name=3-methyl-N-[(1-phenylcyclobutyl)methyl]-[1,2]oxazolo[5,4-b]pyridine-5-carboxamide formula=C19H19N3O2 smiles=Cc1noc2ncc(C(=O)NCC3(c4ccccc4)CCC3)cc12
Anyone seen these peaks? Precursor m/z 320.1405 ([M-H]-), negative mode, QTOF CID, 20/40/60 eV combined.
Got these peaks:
91.007 (24), 118.018 (316, C6H2N2O-), 133.041 (210, C7H5N2O-), 134.012 (61), 144.021 (20, C7H2N3O-), 146.012 (26, C7H2N2O2-), 174.032 (400, C8H4N3O2-), 251.083 (322), 252.102 (31), 279.114 (282, C17H15N2O2-), 292.110 (22, C17H14N3O2-), 320.141 (999, C19H18N3O2-)
CCS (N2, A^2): 182.6
